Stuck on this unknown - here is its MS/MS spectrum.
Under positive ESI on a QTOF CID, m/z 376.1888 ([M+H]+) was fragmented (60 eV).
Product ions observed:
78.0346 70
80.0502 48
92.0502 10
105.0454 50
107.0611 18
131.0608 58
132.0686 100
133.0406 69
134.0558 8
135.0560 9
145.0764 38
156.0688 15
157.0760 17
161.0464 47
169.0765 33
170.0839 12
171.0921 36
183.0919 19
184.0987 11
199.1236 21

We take [M+H]+, so the intact neutral weighs 376.1888 - 1.0073 = 375.1815 Da.
Formula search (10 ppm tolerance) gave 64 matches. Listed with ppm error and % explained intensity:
C17H22FN7O2 -1.0 ppm, 100%
C20H21N7O +2.0 ppm, 99%
C18H26N5O2P -2.4 ppm, 99%
C19H26ClN5O -2.8 ppm, 99%
C20H29N3S2 +3.3 ppm, 87%
Fragment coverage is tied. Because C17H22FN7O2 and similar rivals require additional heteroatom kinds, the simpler C20H21N7O is chosen (+2.0 ppm; RDBE 14).
Working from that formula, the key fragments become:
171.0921 C11H11N2+, loss of C9H11N5O
161.0464 C7H5N4O+, loss of C13H17N3
145.0764 C9H9N2+, loss of C11H13N5O
132.0686 C8H8N2+, loss of C12H14N5O
131.0608 C8H7N2+, loss of C12H15N5O
80.0502 C5H6N+, loss of C15H16N6O
78.0346 C5H4N+, loss of C15H18N6O
Pretty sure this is Cn1nnc2c(C(=O)N3CCC(Cc4nc5ccccc5[nH]4)CC3)ccnc21 - formula checks out as C20H21N7O.
A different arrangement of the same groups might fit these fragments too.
